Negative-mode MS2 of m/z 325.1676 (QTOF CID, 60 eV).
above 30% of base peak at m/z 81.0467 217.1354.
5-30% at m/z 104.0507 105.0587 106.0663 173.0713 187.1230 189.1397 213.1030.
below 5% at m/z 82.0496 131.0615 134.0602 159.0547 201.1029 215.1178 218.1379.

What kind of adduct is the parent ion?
[M-H]-
Formula:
C18H22N4O2
Putative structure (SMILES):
Cc1ccc(NC(=O)c2cn[nH]c2C)cc1C(=O)N1CCCCC1
